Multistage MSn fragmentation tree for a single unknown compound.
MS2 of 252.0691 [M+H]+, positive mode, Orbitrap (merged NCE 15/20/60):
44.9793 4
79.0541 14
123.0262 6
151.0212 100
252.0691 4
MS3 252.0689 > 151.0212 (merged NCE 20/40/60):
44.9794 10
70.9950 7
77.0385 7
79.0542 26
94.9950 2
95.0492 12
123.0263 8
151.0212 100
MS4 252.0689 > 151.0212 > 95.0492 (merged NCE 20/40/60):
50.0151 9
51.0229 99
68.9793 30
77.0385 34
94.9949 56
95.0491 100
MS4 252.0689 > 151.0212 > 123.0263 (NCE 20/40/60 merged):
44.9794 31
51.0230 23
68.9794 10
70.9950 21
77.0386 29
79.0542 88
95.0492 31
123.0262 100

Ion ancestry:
C12H14NO3S+ -(C4H7NO2)-> C8H7OS+ -(C2S)-> C6H7O+
C12H14NO3S+ -(C4H7NO2)-> C8H7OS+ -(CO)-> C7H7S+
Assigned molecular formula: C12H13NO3S
Report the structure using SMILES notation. O=C(NC1(C(=O)O)CC1)c1cc2c(s1)CCC2
